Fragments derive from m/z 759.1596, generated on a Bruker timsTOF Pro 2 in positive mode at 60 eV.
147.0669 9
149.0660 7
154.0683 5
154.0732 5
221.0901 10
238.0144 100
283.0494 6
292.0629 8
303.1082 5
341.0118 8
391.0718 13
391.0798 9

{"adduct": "[2M+Na]+", "formula": "C16H20N2O4S2", "smiles": "S(=O)(=O)(Cc1cccc(C(=O)O)c1)NC(C)(CC)c1nc(C)cs1"}
